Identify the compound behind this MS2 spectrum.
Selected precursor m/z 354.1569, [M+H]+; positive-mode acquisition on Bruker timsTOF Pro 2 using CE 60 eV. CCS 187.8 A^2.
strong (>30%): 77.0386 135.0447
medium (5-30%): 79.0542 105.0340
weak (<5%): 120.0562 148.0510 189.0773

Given [M+H]+, one obtains M = 354.1569 - 1.0073 = 353.1496 Da.
Formula: C18H19N5O3, +2.4 ppm, RDBE 12 (one of 51 candidates at 10 ppm).
My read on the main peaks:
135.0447 C8H7O2+, loss of C10H13N5O; methylenedioxybenzyl or methoxybenzoyl
105.0340 C7H5O+, loss of C11H15N5O2
79.0542 C6H7+, loss of C12H13N5O3
77.0386 C6H5+, loss of C12H15N5O3; phenyl
Assign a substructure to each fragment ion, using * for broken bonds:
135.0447 *Cc1ccc2c(c1)OCO2
Annotation: CN(Cc1ccc2c(c1)OCO2)C(=O)c1cn(C)nc1-c1cnn(C)c1, C18H19N5O3
